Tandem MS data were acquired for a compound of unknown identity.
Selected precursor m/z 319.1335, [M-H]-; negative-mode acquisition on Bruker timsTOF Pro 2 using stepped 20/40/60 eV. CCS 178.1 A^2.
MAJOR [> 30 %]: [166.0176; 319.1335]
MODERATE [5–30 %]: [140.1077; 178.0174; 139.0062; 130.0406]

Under [M-H]-, neutral M equals 319.1335 + 1.0073 = 320.1408 Da.
Within 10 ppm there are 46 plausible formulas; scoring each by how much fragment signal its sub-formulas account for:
C16H21ClN4O +1.2 ppm, 100%
C15H21N4O2P +1.8 ppm, 100%
C17H16N6O +6.9 ppm, 100%
No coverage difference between C16H21ClN4O and C17H16N6O was observed; formula = C16H21ClN4O (+1.2 ppm, RDBE 8).
Reading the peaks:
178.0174 C8H5ClN3-, loss of C8H15NO
166.0176 C7H5ClN3-, loss of C9H15NO
140.1077 C8H14NO-, loss of C8H6ClN3
130.0406 C7H4N3-, loss of C9H16ClNO
Portions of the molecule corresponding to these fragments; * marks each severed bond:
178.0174 *CCc1cnc2c(Cl)cnn2c1
166.0176 *Cc1cnc2c(Cl)cnn2c1
140.1077 *NC(=O)C(C)(C)C1CCC1
130.0406 *Cc1cnc2c(*)cnn2c1
Our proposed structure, CC(C)(C(=O)NCCc1cnc2c(Cl)cnn2c1)C1CCC1, matches the formula C16H21ClN4O.
